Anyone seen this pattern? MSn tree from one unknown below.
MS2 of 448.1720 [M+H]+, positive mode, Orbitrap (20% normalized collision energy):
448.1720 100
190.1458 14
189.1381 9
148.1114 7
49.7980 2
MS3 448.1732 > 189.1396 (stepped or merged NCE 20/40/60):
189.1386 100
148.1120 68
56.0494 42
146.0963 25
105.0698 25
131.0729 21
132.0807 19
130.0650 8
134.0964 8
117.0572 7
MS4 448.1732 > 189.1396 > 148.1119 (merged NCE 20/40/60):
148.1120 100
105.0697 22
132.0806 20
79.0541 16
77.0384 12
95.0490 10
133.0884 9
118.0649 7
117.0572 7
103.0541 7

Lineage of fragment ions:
C22H30N3O3S2+ -(C10H13NO3S2)-> C12H17N2+ -(C2H3N)-> C10H14N+
Q: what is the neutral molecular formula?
C22H29N3O3S2
Report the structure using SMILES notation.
CCC(=O)N1CCc2sc(S(=O)(=O)N3CCN(c4cc(C)ccc4C)CC3)cc2C1
Known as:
1-(2-{[4-(2,5-DIMETHYLPHENYL)PIPERAZIN-1-YL]SULFONYL}-4H,5H,6H,7H-THIENO[3,2-C]PYRIDIN-5-YL)PROPAN-1-ONE
